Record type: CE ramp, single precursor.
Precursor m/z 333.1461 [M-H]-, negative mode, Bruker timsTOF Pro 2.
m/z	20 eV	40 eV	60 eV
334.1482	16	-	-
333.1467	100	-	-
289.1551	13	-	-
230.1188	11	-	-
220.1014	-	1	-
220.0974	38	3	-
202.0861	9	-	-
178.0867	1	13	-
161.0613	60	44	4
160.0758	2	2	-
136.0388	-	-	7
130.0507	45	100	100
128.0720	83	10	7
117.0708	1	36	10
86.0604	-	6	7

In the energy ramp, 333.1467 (C17H21N2O5-) starts as the base peak and 130.0507 (C5H8NO3-) ends as it.
1. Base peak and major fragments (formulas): 289.1551 C16H21N2O3-; 230.1188 C14H16NO2-; 220.0974 C12H14NO3-; 130.0507 C5H8NO3-; 128.0720 C6H10NO2-; 117.0708 C9H9-
2. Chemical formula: C17H22N2O5
3. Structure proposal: CC(=O)NC(CC(=O)N1CCOCC1C(=O)O)c1ccc(C)cc1
